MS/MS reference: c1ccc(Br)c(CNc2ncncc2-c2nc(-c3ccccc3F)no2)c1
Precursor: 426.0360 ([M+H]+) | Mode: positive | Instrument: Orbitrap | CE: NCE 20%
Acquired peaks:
strong (>30%): 426.0350 [C19H14BrFN5O+]
medium (5-30%): 168.9646 [C7H6Br+] 289.9924
weak (<5%): 122.0345 257.0706
